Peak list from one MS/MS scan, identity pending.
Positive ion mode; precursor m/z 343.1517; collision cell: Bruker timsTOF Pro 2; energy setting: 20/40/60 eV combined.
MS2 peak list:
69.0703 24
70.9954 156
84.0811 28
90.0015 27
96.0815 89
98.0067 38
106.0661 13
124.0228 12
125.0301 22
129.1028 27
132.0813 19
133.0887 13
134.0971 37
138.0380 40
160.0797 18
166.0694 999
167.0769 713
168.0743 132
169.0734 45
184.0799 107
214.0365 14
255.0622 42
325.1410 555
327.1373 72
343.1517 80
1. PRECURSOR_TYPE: [M+H]+
2. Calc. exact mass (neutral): 342.1436
3. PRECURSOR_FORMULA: C16H27N2O2S2+
4. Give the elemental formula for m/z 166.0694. C9H12NS+
5. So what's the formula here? C16H26N2O2S2
6. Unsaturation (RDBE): 5
7. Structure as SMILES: CCC(C)(C)NC(=O)CS(=O)Cc1csc(C2CCCC2)n1
